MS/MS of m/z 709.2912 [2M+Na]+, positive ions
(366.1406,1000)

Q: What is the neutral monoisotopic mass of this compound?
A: 343.1508
Q: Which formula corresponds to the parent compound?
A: C16H20F3N3O2
Q: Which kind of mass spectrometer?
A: Bruker timsTOF Pro 2
Q: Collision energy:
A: 40 eV
Q: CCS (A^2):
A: 251.3
